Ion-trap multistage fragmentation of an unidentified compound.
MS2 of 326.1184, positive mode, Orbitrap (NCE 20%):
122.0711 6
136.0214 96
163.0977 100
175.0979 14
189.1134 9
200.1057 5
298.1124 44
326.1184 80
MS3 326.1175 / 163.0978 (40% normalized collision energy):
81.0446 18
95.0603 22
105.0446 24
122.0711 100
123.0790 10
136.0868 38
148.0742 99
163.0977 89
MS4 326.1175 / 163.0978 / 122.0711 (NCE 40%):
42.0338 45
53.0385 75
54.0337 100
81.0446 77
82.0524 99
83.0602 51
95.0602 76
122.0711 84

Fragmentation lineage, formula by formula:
C15H16N7S+, minus C7H5N3S gives C8H11N4+, minus C2H3N gives C6H8N3+
Identify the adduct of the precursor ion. [M+H]+. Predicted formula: C15H15N7S. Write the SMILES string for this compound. Cc1cc(NCc2cn(-c3cccs3)nn2)n2nc(C)cc2n1.
